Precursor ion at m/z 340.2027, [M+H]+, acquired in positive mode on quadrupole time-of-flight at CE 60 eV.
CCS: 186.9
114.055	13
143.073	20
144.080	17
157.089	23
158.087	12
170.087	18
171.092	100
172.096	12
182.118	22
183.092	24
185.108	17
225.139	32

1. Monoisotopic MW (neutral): 339.1947
2. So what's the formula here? C20H25N3O2
3. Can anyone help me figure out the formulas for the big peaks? 225.139 C15H17N2+; 183.092 C12H11N2+; 171.092 C11H11N2+
4. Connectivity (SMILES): Cc1cc(N2CCC(C(=O)N3CCOCC3)CC2)c2ccccc2n1
